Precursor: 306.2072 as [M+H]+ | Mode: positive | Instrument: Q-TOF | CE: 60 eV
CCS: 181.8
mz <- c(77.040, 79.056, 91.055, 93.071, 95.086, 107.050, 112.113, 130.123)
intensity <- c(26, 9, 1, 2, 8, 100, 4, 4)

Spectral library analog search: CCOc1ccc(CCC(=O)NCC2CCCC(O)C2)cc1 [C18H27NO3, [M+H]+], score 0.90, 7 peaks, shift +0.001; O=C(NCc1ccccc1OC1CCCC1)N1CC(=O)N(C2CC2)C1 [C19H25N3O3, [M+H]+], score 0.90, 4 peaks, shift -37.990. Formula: C18H27NO3. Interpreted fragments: 130.123 C7H16NO+; 107.050 C7H7O+; 95.086 C7H11+; 79.056 C6H7+; 77.040 C6H5+. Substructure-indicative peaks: 77.040 = phenyl. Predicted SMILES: C(C)(C)Oc1cccc(CC(=O)N2CCC(CO)CC2C)c1. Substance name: 1-[(2S,4S)-4-(hydroxymethyl)-2-methylpiperidin-1-yl]-2-[3-(propan-2-yloxy)phenyl]ethan-1-one.
